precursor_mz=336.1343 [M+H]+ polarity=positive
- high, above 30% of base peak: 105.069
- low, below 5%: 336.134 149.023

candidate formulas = C19H17N3O3 (+0.1 ppm), C9H15F2N9O3 (+1.3 ppm), C13H22ClF4NO2 (-1.5 ppm), C12H14FN9O2 (+4.7 ppm), C16H24ClF2NS (-4.7 ppm); 28 CHNOPSFCl formulas within 5 ppm
formula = C19H17N3O3
fragments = 105.069 C8H9+
smiles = c1ccc(C)c(Cn2ccc(NC(=O)c3ccc4c(c3)OCO4)n2)c1
instrument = Orbitrap ID-X
collision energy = NCE 30
